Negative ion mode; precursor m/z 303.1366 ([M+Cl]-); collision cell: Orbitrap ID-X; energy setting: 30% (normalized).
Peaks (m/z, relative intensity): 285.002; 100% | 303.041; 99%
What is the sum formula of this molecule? C15H24O4
